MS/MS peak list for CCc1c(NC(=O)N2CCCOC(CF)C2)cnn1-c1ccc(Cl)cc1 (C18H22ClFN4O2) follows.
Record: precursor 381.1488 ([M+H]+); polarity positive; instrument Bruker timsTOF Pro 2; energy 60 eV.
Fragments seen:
strong (>30%): 169.0766 170.0790 177.0224 178.0347 205.0532 212.0831 213.0899 220.0277 233.0359 248.0594
medium (5-30%): 158.0488 165.0223 171.0560 184.0883 185.0592 204.0332
